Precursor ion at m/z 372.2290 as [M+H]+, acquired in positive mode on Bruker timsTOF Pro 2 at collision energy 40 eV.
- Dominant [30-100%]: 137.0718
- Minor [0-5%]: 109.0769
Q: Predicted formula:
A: C21H29N3O3
Q: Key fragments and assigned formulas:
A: 137.0718 C7H9N2O+; 109.0769 C6H9N2+
Q: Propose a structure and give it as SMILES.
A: CCOc1ccc(C2(CNC(=O)c3cn(C)nc3CC)CCOCC2)cc1
Q: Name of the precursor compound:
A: N-{[4-(4-ethoxyphenyl)oxan-4-yl]methyl}-3-ethyl-1-methyl-1H-pyrazole-4-carboxamide
